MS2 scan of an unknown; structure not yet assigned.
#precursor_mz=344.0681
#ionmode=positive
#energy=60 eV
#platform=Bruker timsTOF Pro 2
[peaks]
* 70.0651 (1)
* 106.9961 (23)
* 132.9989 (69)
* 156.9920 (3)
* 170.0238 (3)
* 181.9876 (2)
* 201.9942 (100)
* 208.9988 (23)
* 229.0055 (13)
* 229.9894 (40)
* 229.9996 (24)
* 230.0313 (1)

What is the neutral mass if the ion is [M+H]+? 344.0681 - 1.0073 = 343.0608 Da.
formula_candidates=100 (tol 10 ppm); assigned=C14H12F3N3O2S; error=+1.7 ppm; rdbe=9
Consistent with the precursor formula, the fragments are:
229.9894 C9H3F3NOS+, loss of C5H10N2O
229.0055 C11H5N2O2S+, loss of C3H8F3N
201.9942 C8H3F3NS+, loss of C6H10N2O2
The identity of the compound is CC1C(=O)NCCN1C(=O)c1cccc2sc(C(F)(F)F)nc12, formula C14H12F3N3O2S.
